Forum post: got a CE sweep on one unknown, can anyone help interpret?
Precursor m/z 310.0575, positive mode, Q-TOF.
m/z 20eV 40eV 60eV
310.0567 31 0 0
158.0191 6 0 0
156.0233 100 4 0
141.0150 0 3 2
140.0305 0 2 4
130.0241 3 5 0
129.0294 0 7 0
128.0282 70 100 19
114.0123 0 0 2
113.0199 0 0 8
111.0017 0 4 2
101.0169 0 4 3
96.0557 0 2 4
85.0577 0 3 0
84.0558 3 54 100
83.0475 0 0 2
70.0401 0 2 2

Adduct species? [M+H]+
Formula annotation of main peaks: 128.0282 C4H6N3S+; 84.0558 C3H6N3+
Q: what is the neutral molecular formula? C12H9F2N5OS
Report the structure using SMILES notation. Cn1ncnc1SCc1nc(-c2ccc(F)c(F)c2)no1
